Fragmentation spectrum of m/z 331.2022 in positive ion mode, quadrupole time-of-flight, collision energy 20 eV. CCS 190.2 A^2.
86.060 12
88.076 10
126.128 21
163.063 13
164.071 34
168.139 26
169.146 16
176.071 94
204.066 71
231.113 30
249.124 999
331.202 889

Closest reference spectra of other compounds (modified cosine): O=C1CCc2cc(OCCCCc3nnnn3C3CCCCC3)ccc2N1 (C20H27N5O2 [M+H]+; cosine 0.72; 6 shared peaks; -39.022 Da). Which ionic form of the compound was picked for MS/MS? [M+H]+. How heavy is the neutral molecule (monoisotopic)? 330.1943. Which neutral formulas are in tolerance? C19H26N2O3 (+1.8 ppm), C16H30ClF3O (+3.6 ppm), C19H26F4 (-6.5 ppm), C14H24F2N6O (-9.2 ppm); 26 CHNOPSFCl formulas within 10 ppm. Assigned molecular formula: C19H26N2O3. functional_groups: amide, lactam, benzene ring. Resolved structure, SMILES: c12cc(OCC(=O)N(CC)C3CCCCC3)ccc1CCC(=O)N2.
